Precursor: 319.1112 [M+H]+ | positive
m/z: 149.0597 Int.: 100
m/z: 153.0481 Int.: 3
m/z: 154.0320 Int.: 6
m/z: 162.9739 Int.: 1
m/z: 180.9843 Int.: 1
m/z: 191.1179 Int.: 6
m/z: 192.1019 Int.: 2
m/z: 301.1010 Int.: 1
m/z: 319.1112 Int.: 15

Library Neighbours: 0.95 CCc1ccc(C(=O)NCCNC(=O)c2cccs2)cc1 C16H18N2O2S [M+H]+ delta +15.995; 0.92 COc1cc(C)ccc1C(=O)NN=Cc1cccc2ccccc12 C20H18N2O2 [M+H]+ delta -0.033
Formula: C16H18N2O3S
Fragments: 191.1179 C11H15N2O+, 154.0320 C7H8NOS+, 153.0481 C7H9N2S+, 149.0597 C9H9O2+
Smiles: COc1c(C)cccc1C(=O)NCCNC(=O)c1cccs1
Instrument: Orbitrap ID-X
Collision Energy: NCE 20%
